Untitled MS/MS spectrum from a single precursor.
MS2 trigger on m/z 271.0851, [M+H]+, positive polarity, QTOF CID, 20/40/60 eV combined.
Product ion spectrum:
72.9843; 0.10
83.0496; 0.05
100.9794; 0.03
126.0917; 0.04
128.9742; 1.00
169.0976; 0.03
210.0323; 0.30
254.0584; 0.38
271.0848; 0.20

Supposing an [M+H]+ ion, M works out to 271.0851 - 1.0073 = 270.0778 Da.
formula_candidates=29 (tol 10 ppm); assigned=C12H15ClN2O3; error=+2.6 ppm; rdbe=6
The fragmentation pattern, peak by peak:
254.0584 C12H13ClNO3+, loss of ammonia (H3N)
210.0323 C10H9ClNO2+, loss of C2H7NO
169.0976 C8H13N2O2+, loss of C4H3ClO
128.9742 C5H2ClO2+, loss of C7H14N2O
126.0917 C7H12NO+, loss of C5H4ClNO2
100.9794 C4H2ClO+, loss of C8H14N2O2
83.0496 C5H7O+, loss of C7H9ClN2O2
72.9843 C3H2Cl+, loss of C9H14N2O3
Likely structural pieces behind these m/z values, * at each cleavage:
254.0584 *C(=O)CC1CCN(C(=O)c2ccc(Cl)o2)CC1
210.0323 *C1CCN(C(=O)c2ccc(Cl)o2)CC1
169.0976 *C(=O)N1CCC(CC(N)=O)CC1
128.9742 *C(=O)c1ccc(Cl)o1
All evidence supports C12H15ClN2O3 with the connectivity NC(=O)CC1CCN(C(=O)c2ccc(Cl)o2)CC1.
